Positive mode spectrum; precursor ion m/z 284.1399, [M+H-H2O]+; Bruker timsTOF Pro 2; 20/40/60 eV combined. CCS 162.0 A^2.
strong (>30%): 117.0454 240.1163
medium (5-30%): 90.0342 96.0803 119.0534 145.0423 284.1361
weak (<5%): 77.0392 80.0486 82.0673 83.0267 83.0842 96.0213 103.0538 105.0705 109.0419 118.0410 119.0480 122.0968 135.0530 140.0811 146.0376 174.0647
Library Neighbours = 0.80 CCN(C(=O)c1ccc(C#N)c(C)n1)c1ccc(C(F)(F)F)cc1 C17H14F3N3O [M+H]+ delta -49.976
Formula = C16H19N3O3
Groups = carboxylic acid; amide; nitrile; pyridine; piperidine
Name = 3-[1-(5-cyano-6-methylpyridine-2-carbonyl)piperidin-3-yl]propanoic acid
Smiles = Cc1nc(C(=O)N2CCCC(CCC(=O)O)C2)ccc1C#N
